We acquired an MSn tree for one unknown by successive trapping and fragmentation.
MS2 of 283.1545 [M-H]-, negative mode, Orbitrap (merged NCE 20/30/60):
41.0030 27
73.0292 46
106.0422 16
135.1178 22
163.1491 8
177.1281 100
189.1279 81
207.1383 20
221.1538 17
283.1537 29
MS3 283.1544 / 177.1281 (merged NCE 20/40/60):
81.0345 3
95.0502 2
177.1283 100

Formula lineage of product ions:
C15H23O5-, minus C3H6O4 gives C12H17O-
Which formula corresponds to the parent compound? C15H24O5
Proposed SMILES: CCCC=CC=CC(CCC(=O)OC)C(CO)C(=O)O
